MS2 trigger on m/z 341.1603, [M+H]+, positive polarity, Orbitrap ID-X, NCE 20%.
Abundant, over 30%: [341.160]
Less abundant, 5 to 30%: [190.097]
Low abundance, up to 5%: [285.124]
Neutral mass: 340.1535. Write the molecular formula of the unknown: C18H20N4O3. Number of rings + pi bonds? 11. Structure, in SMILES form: COc1ccc(NC(=O)Cn2c(C)cc(-c3nnc(C)o3)c2C)cc1. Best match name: 2-[2,5-dimethyl-3-(5-methyl-1,3,4-oxadiazol-2-yl)-1H-pyrrol-1-yl]-N-(4-methoxyphenyl)acetamide.
